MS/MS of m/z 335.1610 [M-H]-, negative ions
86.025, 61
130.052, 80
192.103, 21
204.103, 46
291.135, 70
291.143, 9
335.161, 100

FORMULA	C17H24N2O5
FRAGMENTS	291.135 C15H19N2O4-; 130.052 C5H8NO3-; 86.025 C3H4NO2-
SMILES	CCOc1ccc(CC(CNC(=O)C2COCCO2)C(N)=O)cc1
INSTRUMENT	Bruker timsTOF Pro 2
COLLISION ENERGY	20 eV
CCS	188.9
